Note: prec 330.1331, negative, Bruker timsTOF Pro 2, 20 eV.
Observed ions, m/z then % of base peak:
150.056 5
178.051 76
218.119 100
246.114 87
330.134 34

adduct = [M-H]-
neutral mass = 331.1395
precursor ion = C16H19F3NO3-
fragments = 246.114 C14H16NO3-; 178.051 C9H8NO3-; 150.056 C8H8NO2-
formula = C16H20F3NO3
rdbe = 6
groups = amide, methoxy, benzene ring, trifluoromethyl
smiles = COc1ccc(CNC(=O)CC(F)(F)F)cc1OC1CCCC1
name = N-{[3-(cyclopentyloxy)-4-methoxyphenyl]methyl}-3,3,3-trifluoropropanamide
